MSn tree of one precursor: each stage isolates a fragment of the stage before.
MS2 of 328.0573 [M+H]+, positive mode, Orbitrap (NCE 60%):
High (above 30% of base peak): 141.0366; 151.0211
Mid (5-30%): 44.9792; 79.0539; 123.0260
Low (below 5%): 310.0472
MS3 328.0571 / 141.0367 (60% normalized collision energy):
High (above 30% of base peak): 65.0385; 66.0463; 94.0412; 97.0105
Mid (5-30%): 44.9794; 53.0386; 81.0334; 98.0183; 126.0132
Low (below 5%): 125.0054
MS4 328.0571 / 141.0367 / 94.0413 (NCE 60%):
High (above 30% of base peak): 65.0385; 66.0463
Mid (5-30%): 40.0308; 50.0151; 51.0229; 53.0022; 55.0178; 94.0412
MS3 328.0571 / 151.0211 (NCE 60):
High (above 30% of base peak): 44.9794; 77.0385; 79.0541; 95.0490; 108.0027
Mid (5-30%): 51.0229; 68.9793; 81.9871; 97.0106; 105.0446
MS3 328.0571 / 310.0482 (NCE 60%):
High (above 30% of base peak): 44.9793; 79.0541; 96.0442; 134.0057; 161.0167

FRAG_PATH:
C16H14N3OS2+, minus C8H7N3S gives C8H7OS+
C16H14N3OS2+, minus H2O gives C16H12N3S2+
formula	C16H13N3OS2
smiles	CSc1cccc(C(=O)Nc2nc(-c3ccccn3)cs2)c1
